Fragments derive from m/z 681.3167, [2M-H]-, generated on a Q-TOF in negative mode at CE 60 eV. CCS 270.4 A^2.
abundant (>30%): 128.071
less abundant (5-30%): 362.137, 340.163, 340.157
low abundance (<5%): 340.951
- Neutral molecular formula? C20H23NO4
- Structure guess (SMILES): O=C(O)C(CNC(=O)C1CCCCO1)Cc1ccc2ccccc2c1
